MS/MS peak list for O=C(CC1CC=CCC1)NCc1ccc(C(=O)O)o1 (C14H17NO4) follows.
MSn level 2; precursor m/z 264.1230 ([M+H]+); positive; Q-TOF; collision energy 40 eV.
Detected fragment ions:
{125.024, 100} (C6H5O3+)
{97.029, 29} (C5H5O2+)
{79.018, 27} (C5H3O+)
{95.086, 10} (C7H11+)
{109.029, 8} (C6H5O2+)
{81.070, 7} (C6H9+)
{79.054, 7} (C6H7+)
{69.034, 5} (C4H5O+)
{81.033, 4} (C5H5O+)
{123.081, 3} (C8H11O+)
{93.069, 2} (C7H9+)
